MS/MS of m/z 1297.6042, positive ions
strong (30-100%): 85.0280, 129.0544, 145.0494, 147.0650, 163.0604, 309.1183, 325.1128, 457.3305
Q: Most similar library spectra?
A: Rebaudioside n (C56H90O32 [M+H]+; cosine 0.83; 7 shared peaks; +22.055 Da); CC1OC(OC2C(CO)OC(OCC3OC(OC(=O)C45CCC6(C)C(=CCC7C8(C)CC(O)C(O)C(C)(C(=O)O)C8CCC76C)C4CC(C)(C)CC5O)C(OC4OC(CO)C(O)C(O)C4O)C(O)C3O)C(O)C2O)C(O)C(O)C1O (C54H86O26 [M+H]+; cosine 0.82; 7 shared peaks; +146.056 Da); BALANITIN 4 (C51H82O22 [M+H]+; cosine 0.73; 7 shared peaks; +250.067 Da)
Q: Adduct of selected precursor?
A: [M+H]+
Q: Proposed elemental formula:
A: C60H96O30
Q: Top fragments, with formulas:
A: 309.1183 C12H21O9+; 147.0650 C6H11O4+; 145.0494 C6H9O4+; 129.0544 C6H9O3+; 85.0280 C4H5O2+
Q: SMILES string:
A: OC1C(COC2OC(CO)C(OC3OC(C)C(O)C(O)C3O)C(O)C2O)OC(OC(=O)C23CCC(C)(C)CC2C2=CCC4C5(C)CC(O)C(OC6OC(CO)C(O)C(O)C6O)C(C)(C(=O)O)C5CCC4(C)C2(C)CC3)C(OC2OC(CO)C(O)C(O)C2O)C1O
Q: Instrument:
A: Orbitrap ID-X
Q: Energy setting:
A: NCE 20
